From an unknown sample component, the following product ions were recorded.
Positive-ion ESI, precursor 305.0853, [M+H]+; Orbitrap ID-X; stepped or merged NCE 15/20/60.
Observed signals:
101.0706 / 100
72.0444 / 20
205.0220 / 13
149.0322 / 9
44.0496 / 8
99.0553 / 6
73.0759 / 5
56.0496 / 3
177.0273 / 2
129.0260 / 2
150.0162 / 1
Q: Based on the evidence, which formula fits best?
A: C11H11F3N4O3
Q: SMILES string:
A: O=C1CN(C(=O)Nc2cc(C(F)(F)F)c[nH]c2=O)CCN1
